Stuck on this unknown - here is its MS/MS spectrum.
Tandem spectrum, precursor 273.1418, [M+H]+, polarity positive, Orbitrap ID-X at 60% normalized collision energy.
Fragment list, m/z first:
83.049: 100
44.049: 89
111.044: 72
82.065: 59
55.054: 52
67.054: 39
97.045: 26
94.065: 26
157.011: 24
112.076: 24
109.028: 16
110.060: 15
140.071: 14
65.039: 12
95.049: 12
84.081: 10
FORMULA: C13H18F2N2O2
SMILES: O=C(NC1CC2(C1)CC2(F)F)C12CNCC1COC2
